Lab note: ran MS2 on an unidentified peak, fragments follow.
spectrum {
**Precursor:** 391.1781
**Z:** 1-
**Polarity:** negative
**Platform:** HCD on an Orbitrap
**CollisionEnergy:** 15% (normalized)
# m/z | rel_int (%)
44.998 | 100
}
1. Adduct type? [M+HCOO]-
2. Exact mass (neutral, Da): 346.1805
3. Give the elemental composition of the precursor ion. C19H24FN4O4-
4. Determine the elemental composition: C18H23FN4O2
5. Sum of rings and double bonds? 9
6. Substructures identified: lactam, urea, benzene ring, indole, piperazine, aryl fluoride
7. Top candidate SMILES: CC1CN(C(=O)NCCc2cn(C)c3cc(F)ccc23)CC(=O)N1C
